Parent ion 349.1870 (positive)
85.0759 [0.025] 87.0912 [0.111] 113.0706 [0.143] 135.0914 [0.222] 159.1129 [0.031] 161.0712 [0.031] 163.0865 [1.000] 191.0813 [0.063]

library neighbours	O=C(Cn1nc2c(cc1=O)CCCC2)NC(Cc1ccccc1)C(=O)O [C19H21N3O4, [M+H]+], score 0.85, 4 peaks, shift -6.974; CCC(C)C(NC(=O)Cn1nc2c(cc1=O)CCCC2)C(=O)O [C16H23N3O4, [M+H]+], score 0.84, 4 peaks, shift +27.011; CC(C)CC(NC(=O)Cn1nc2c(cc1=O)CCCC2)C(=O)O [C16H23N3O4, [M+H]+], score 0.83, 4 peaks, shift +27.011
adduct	[M+H]+
neutral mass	348.1798
candidate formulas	C17H24N4O4 (-0.1 ppm), C15H26F2N4OS (+0.5 ppm), C9H26ClFN8O3 (-0.9 ppm), C17H30ClFN2S (-1.4 ppm), C15H29N2O5P (-4.8 ppm); 23 CHNOPSFCl formulas within 5 ppm
formula	C17H24N4O4
fragments	191.0813 C10H11N2O2+, 163.0865 C9H11N2O+, 161.0712 C9H9N2O+, 159.1129 C7H15N2O2+, 135.0914 C8H11N2+, 113.0706 C5H9N2O+, 87.0912 C4H11N2+
name	ethyl 4-(2-methyl-3-oxo-2,3,5,6,7,8-hexahydrocinnoline-6-carbonyl)piperazine-1-carboxylate
smiles	CCOC(=O)N1CCN(C(=O)C2CCc3nn(C)c(=O)cc3C2)CC1
instrument	Orbitrap ID-X
collision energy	NCE 60
